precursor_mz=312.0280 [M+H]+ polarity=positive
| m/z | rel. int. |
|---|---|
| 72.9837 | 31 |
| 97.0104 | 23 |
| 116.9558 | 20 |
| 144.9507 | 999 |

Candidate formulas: C13H6N5O3P (-0.3 ppm), C14H14ClNOS2 (+0.6 ppm), C9H7Cl2N9 (+1.9 ppm); 41 CHNOPSFCl formulas within 5 ppm. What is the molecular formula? C14H14ClNOS2. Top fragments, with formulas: 144.9507 C5H2ClOS+. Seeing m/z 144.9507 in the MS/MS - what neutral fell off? C9H13NS. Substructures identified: amide; piperidine; thiophene; aryl chloride. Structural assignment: O=C(c1ccc(Cl)s1)N1CCC(c2ccsc2)CC1. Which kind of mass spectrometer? Orbitrap ID-X. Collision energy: NCE 60.
